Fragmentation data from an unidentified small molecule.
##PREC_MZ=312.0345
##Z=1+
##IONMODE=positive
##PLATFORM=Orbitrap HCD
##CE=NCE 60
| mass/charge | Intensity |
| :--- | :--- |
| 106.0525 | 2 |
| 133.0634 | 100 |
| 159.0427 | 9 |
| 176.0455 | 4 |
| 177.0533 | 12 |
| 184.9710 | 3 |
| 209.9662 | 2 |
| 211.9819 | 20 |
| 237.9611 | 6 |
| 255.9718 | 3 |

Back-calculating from [M+H]+, 312.0345 - 1.0073 yields a neutral mass of 311.0272 Da.
The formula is C12H14BrN3O2 (+0.9 ppm, RDBE 7).
Identify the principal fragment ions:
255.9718 C8H7BrN3O2+, loss of butene (C4H8)
237.9611 C8H5BrN3O+, loss of C4H10O
211.9819 C7H7BrN3+, loss of C5H8O2 (Boc group as isobutene + CO2)
177.0533 C8H7N3O2+, loss of C4H8Br
176.0455 C8H6N3O2+, loss of C4H9Br
159.0427 C8H5N3O+, loss of C4H10BrO
133.0634 C7H7N3+, loss of C5H8BrO2
Bond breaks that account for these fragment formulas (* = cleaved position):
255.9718 *OC(=O)Nc1cc2cn[nH]c2cc1Br
237.9611 *C(=O)Nc1cc2cn[nH]c2cc1Br
211.9819 *Nc1cc2cn[nH]c2cc1Br
177.0533 *OC(=O)Nc1cc2cn[nH]c2cc1*
What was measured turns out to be CC(C)(C)OC(=O)Nc1cc2cn[nH]c2cc1Br, i.e. C12H14BrN3O2.
